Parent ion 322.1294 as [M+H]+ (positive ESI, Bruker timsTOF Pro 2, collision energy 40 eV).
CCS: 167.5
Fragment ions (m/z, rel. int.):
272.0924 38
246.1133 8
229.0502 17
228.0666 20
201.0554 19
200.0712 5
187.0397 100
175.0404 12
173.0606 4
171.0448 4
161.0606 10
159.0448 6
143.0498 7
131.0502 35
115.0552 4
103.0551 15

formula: C16H19NO6
smiles: COCCN1C(=O)CCC(C(=O)O)C1c1cccc2c1OCO2
